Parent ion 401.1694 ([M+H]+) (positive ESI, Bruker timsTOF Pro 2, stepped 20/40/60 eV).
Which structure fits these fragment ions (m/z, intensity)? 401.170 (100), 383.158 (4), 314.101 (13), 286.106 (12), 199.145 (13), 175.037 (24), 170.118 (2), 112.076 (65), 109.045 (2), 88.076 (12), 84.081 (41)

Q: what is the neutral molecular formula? C19H23F3N2O4
Please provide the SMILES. c1cc(OC(F)(F)F)ccc1CC(=O)N1CCCC(C(=O)N2CCOCC2)C1
